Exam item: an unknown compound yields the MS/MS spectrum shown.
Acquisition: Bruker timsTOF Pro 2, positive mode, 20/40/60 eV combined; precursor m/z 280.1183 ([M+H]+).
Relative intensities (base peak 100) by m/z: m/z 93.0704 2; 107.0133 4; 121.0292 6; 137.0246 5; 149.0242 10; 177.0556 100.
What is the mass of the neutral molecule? 279.1107. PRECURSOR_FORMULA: C14H18NO5+. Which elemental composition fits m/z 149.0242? C8H5O3+. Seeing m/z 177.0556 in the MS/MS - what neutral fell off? C4H9NO2. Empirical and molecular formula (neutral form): C14H17NO5. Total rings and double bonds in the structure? 7. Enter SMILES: COC(=O)CCNC(=O)c1ccc2c(c1)OCCCO2. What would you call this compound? methyl 3-[(3,4-dihydro-2H-1,5-benzodioxepin-7-yl)formamido]propanoate.
